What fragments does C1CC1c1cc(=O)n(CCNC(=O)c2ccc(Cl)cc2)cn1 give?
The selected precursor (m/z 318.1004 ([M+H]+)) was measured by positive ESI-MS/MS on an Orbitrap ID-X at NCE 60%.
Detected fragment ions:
110.060 49
129.010 25
137.071 121 C7H9N2O+
138.994 999 C7H4ClO+
182.037 422 C9H9ClNO+
